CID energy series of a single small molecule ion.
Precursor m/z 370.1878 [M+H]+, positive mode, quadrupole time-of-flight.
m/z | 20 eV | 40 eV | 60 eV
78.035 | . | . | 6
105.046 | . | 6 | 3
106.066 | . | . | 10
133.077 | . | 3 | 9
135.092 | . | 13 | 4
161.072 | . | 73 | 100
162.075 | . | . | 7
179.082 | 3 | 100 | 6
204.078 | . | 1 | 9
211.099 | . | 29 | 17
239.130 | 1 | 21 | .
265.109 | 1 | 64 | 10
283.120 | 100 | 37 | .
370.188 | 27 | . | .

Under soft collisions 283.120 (C15H15N4O2+) leads; under hard collisions 161.072 (C9H9N2O+) leads.
FRAGMENTS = 283.120 C15H15N4O2+, 265.109 C15H13N4O+, 239.130 C14H15N4+, 211.099 C12H11N4+, 179.082 C9H11N2O2+, 161.072 C9H9N2O+, 135.092 C8H11N2+
FORMULA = C19H23N5O3
SMILES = O=C(NCC1CCn2ncc(C(=O)N3CCOCC3)c2C1)c1ccccn1
